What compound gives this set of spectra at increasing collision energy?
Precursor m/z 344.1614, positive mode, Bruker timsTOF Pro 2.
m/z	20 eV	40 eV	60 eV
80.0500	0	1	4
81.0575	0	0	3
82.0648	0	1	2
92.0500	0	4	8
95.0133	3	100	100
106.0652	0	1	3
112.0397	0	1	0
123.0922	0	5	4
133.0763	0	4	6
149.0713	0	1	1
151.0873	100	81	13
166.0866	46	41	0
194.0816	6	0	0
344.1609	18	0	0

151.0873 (C8H11N2O+) rules the low-energy spectrum, and 95.0133 (C5H3O2+) rules the high-energy one.
- Precursor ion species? [M+H]+
- Propose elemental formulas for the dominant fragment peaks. 166.0866 C9H12NO2+; 151.0873 C8H11N2O+; 95.0133 C5H3O2+
- Which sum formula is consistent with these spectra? C18H21N3O4
- Candidate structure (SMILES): Cc1ccc2c(n1)OCCN2C(=O)C(NC(=O)c1ccco1)C(C)C
